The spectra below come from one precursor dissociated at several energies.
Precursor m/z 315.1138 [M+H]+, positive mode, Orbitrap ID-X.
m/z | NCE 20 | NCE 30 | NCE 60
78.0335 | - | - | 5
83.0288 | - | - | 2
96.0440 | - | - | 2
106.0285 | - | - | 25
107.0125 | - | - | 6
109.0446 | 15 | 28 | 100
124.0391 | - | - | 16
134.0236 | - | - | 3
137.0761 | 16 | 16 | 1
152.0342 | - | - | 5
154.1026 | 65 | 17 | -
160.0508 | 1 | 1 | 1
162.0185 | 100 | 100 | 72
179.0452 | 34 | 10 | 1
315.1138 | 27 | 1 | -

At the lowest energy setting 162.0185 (C8H4NO3+) is the base peak; at the highest, 109.0446 (C7H6F+) is.
{"fragments": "179.0452 C8H7N2O3+, 162.0185 C8H4NO3+, 154.1026 C9H13FN+, 137.0761 C9H10F+, 109.0446 C7H6F+, 106.0285 C6H4NO+", "formula": "C17H15FN2O3", "smiles": "CC(CNC(=O)c1cccc2[nH]c(=O)oc12)c1cccc(F)c1"}
